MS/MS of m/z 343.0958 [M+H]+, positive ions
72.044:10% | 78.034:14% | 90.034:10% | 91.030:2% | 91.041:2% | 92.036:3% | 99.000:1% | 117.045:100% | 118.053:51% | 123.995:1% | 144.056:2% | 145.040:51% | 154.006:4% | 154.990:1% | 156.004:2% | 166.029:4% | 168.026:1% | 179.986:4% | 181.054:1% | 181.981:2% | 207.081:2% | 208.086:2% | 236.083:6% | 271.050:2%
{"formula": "C17H15ClN4O2", "groups": "amide, benzene ring, pyridine, imidazole, aryl chloride", "smiles": "CN(C)C(=O)c1ccc(NC(=O)c2ccc3nccn3c2)cc1Cl", "instrument": "Bruker timsTOF Pro 2", "collision_energy": "60 eV", "ccs": "177.1"}
